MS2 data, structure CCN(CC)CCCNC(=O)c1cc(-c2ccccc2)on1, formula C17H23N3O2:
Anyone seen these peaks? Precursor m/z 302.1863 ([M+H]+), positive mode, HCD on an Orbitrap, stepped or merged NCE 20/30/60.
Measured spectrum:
mz: 91.054; 105.033; 130.065; 149.023; 162.055; 171.055; 201.066; 229.097; 302.186
RelativeIntensity: 13; 35; 24; 4; 3; 6; 12; 100; 92
